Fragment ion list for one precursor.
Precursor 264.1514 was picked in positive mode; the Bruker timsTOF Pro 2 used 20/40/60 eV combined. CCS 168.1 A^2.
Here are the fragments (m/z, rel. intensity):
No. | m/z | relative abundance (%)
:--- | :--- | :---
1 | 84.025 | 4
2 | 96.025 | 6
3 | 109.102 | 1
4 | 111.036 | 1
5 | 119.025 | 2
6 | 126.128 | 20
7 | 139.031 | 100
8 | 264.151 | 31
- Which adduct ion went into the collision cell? [M+H]+
- Provide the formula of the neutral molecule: C14H18FN3O
- Structure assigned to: N-(5-fluoropyridin-3-yl)-2-azaspiro[4.4]nonane-2-carboxamide
- Enter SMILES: O=C(Nc1cncc(F)c1)N1CCC2(CCCC2)C1
